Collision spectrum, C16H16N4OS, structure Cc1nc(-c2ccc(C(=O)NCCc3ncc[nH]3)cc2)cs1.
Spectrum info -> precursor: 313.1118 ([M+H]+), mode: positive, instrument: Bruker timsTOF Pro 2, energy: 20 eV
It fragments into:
peaks = [
    (202.033, 1.00, "C11H8NOS+"),
    (313.112, 0.96, "C16H17N4OS+"),
    (95.061, 0.35, "C5H7N2+"),
    (295.102, 0.18, "C16H15N4S+")
]
